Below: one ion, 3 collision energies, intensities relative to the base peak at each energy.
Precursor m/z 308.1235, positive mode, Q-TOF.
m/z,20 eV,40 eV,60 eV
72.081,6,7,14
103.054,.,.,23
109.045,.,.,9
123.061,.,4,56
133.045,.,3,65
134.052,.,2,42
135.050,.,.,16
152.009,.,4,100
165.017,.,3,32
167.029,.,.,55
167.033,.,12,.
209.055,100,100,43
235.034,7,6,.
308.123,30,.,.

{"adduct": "[M+H]+", "fragments": "209.055 C10H10FN2S+, 72.081 C4H10N+", "formula": "C15H18FN3OS", "smiles": "Cc1sc(NC(=O)C(N)C(C)C)nc1-c1ccc(F)cc1"}
